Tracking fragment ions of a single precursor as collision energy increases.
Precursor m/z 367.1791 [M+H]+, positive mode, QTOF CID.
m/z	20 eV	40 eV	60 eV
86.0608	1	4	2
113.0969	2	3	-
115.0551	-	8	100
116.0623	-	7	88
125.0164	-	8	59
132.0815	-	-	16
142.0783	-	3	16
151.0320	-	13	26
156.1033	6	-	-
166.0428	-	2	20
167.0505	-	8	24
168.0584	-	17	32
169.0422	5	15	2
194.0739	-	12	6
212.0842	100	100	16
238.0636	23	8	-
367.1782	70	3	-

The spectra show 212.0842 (C11H15ClNO+) as the strongest signal at low energy, with 115.0551 (C9H7+) taking its place at high energy.
Q: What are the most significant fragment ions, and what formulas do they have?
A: 238.0636 C12H13ClNO2+; 212.0842 C11H15ClNO+; 194.0739 C11H13ClN+; 169.0422 C9H10ClO+; 168.0584 C9H11ClN+; 166.0428 C9H9ClN+; 151.0320 C9H8Cl+; 142.0783 C11H10+
Q: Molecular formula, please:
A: C19H27ClN2O3
Q: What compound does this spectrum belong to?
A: rac-(2R,3R)-2-(3-chlorophenyl)-3-methyl-N-[2-(oxan-3-yl)ethyl]morpholine-4-carboxamide
Q: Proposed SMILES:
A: CC1C(c2cccc(Cl)c2)OCCN1C(=O)NCCC1CCCOC1
